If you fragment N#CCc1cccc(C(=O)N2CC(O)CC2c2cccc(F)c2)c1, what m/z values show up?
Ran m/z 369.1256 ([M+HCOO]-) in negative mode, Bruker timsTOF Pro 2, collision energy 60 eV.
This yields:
low abundance (0-5%) | 305.109 [C19H14FN2O-]; 201.069; 158.061 [C10H8NO-]; 141.047; 133.043
less abundant (5-30%) | 183.056 [C11H7N2O-]; 160.041; 144.047; 115.041; 84.009 [C3H2NO2-]
abundant (30-100%) | 116.051 [C8H6N-]
